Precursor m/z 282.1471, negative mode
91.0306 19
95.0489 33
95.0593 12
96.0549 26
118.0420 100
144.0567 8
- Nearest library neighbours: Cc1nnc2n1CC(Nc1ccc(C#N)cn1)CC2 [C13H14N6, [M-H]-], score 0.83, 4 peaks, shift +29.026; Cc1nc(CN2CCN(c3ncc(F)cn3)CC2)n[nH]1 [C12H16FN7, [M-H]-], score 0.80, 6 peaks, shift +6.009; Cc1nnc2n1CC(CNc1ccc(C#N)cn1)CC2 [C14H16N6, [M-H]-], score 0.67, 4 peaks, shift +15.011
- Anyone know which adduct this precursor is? [M-H]-
- Which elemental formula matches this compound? C14H17N7
- What's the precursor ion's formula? C14H16N7-
- Propose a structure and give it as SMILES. Cc1nc(CN2CCN(c3ccc(C#N)cn3)CC2)n[nH]1
- What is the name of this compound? 6-{4-[(5-methyl-1H-1,2,4-triazol-3-yl)methyl]piperazin-1-yl}pyridine-3-carbonitrile
- Instrument: Bruker timsTOF Pro 2
- CE: 60 eV
- Collision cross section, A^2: 173.4
